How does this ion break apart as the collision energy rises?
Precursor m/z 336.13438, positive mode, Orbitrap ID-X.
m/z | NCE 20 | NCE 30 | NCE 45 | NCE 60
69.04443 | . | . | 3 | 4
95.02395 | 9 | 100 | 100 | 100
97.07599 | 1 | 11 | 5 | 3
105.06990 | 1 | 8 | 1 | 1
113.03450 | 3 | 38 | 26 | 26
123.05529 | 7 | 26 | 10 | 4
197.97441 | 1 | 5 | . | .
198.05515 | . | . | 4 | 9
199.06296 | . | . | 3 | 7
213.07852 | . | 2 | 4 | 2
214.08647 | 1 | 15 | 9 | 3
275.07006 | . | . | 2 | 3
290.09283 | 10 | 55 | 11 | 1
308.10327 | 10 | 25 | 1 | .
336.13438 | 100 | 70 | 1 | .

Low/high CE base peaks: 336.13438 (C19H18N3O3+) / 95.02395 (C4H3N2O+).
1. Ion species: [M+H]+
2. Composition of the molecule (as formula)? C19H17N3O3
3. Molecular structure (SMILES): C(C)n1nccc1C(=O)Nc1cc2oc3ccccc3c2cc1OC
